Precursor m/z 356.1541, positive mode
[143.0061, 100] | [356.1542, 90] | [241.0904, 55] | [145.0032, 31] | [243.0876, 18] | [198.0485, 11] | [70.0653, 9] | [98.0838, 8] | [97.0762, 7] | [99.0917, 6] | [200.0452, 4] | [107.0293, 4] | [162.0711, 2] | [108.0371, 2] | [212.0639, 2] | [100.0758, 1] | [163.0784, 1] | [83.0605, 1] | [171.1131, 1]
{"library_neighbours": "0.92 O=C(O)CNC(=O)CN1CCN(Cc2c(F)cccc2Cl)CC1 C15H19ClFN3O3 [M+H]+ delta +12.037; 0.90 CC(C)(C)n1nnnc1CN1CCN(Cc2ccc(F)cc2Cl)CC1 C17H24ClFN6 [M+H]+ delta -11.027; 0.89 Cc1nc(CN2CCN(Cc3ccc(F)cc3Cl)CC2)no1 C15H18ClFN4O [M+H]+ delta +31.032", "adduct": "[M+H]+", "formula": "C17H23ClFN3O2", "groups": "amide, tertiary amine, benzene ring, piperazine, morpholine, aryl fluoride, aryl chloride", "name": "2-{4-[(2-chloro-4-fluorophenyl)methyl]piperazin-1-yl}-1-(morpholin-4-yl)ethan-1-one", "smiles": "O=C(CN1CCN(Cc2ccc(F)cc2Cl)CC1)N1CCOCC1", "instrument": "Bruker timsTOF Pro 2", "collision_energy": "stepped 20/40/60 eV", "ccs": "183.3"}
